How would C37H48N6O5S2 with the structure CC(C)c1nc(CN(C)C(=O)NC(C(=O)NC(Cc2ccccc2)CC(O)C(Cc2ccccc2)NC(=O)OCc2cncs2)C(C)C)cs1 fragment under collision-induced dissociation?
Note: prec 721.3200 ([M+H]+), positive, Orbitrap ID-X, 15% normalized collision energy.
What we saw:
#m/z (Th),Int. [%]
296.143,100
171.095,39
268.148,27
426.184,7
